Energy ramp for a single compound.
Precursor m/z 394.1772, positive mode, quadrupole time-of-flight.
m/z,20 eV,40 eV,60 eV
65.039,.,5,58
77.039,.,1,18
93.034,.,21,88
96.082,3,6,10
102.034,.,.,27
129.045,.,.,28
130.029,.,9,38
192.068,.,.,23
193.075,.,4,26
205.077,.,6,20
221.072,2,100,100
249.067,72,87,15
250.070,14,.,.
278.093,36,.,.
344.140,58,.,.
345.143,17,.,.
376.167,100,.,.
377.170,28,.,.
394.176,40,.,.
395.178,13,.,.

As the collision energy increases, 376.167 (C22H22N3O3+) gives way to 221.072 (C14H9N2O+) as the dominant ion.
Adduct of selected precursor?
[M+H]+
What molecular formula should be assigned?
C22H23N3O4
Elucidated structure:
COCC1(O)CCN(C(=O)c2nn(-c3ccccc3)c(=O)c3ccccc23)CC1
